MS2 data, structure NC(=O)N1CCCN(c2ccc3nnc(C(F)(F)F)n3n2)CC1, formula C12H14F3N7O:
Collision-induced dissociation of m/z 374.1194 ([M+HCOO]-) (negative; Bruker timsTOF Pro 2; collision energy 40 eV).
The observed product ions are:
(159.0778,2%)  (187.0227,82%)  (188.0306,16%)  (189.0392,3%)  (202.0343,17%)  (214.0268,4%)  (214.0498,2%)  (218.0920,70%)  (219.0942,53%)  (228.0493,8%)  (228.0541,10%)  (242.0708,4%)  (285.1074,100%)
Collision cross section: 176.6
